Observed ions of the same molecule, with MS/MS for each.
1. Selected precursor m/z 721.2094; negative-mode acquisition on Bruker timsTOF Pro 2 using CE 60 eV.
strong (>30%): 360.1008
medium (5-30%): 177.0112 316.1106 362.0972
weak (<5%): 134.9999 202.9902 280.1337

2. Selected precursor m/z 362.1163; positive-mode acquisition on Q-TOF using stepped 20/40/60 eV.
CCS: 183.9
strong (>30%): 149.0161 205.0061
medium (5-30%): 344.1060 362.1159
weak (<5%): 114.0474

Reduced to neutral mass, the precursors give 361.1083 from 721.2094 as [2M-H]-, 361.1090 from 362.1163 as [M+H]+.
Q: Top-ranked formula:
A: C19H20ClNO4
Q: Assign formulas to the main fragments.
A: from the [2M-H]- precursor, 360.1008 C19H19ClNO4-, 316.1106 C18H19ClNO2-, 177.0112 C10H6ClO-
Q: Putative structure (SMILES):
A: O=C(O)CCC1CCCN(C(=O)c2ccc(-c3ccccc3Cl)o2)C1
